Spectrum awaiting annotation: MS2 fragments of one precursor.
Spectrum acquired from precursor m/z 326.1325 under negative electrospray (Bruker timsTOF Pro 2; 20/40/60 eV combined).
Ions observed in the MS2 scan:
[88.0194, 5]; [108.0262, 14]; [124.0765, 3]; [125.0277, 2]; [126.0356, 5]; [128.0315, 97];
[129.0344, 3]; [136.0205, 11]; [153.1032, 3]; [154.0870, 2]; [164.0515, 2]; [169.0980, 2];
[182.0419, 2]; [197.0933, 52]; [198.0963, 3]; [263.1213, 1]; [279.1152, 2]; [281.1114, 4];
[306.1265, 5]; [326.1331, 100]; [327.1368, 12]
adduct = [M-H]-
neutral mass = 327.1394
precursor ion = C15H18F2N3O3-
neutral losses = FH (hydrogen fluoride) to 306.1265
formula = C15H19F2N3O3
name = 1-{1-[(2,5-difluorophenyl)carbamoyl]ethyl}-3-hydroxypiperidine-3-carboxamide
smiles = CC(C(=O)Nc1cc(F)ccc1F)N1CCCC(O)(C(N)=O)C1
